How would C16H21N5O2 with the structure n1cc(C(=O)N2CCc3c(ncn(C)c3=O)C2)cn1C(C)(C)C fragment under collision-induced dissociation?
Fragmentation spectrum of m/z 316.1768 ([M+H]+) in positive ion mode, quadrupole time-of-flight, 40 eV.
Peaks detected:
- above 30% of base peak: 95.0243 [C4H3N2O+], 166.0982 [C8H12N3O+], 260.1151 [C12H14N5O2+]
- 5-30%: 92.0496 [C6H6N+], 125.0717 [C6H9N2O+], 137.0714 [C7H9N2O+], 149.0715 [C8H9N2O+], 192.0773 [C9H10N3O2+]
- below 5%: 108.0449 [C6H6NO+], 109.0769 [C6H9N2+], 138.1027 [C7H12N3+], 164.0813 [C8H10N3O+]
Collision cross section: 181.0
